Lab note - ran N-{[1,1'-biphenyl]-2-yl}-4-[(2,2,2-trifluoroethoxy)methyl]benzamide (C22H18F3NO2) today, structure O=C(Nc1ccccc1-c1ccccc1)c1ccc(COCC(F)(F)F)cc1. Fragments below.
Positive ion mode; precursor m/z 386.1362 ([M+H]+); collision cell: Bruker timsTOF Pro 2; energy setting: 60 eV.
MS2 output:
78.0464 6; 89.0387 100; 91.0546 6; 105.0340 3; 106.0415 6; 118.0416 6; 178.0652 3; 189.0527 14; 217.0475 20
CCS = 191.5
